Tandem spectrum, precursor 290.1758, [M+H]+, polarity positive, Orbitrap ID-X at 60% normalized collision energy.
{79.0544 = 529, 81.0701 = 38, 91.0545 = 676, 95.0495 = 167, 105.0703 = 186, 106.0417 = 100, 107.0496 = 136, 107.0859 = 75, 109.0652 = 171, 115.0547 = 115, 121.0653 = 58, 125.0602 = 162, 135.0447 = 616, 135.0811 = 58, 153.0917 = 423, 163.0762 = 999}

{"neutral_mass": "289.1678", "formula": "C17H23NO3", "smiles": "CCOc1cc(C(=O)N2CCC3(CCO3)CC2)ccc1C"}
